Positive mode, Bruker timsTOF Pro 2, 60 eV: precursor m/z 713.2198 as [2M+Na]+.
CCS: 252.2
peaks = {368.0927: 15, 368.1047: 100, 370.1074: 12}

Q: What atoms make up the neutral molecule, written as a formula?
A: C17H19N3O3S
Q: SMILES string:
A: CC1(C)C(=O)NCCN1Cc1csc(-c2cccc(C(=O)O)c2)n1
